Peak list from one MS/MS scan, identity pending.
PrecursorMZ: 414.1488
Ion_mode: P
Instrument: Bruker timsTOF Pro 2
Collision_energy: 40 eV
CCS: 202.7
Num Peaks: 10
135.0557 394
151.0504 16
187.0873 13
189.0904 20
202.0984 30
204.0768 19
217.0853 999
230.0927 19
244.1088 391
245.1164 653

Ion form [M+H]+; neutral M computed as 414.1488 - 1.0073 = 413.1415.
Taking C21H23N3O4S from the 158 candidates at 10 ppm (+1.4 ppm error, RDBE 12).
Main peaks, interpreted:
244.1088 C13H14N3O2+, loss of C8H10O2S
135.0557 C7H7N2O+, loss of C14H17NO3S
Compound: COc1cc(-c2noc(C3(S(=O)(=O)c4cc(C)ccc4C)CCCC3)n2)ccn1; Formula: C21H23N3O4S
